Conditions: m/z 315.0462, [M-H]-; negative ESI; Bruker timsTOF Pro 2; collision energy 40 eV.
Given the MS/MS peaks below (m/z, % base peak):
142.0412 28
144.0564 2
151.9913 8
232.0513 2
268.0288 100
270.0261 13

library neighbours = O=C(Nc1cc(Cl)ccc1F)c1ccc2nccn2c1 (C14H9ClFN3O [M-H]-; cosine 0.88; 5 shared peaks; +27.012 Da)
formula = C15H10ClFN4O
fragments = 151.9913 C7H3ClNO-, 142.0412 C8H4N3-
smiles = O=C(Nc1ccc(Cl)cc1F)c1ccc(-n2cncn2)cc1
